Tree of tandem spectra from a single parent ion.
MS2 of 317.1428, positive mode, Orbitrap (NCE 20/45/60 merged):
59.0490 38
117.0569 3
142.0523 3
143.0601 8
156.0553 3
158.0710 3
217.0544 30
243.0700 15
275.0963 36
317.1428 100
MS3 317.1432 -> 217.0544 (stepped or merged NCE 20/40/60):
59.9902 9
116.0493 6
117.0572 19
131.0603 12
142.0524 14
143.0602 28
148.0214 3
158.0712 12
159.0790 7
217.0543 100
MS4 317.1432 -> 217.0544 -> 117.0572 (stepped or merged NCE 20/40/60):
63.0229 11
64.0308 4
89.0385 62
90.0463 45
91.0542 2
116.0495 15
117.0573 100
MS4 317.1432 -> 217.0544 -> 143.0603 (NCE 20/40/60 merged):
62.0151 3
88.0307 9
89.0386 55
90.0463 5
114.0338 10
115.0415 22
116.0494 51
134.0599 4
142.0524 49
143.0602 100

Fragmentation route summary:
C16H21N4OS+ -(C6H12O)-> C10H9N4S+ -(C2H2N3S)-> C8H7N+
Q: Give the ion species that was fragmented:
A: [M+H]+
Q: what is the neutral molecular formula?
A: C16H20N4OS
Q: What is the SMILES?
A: COCCn1c(SC(C)C)nnc1-c1c[nH]c2ccccc12
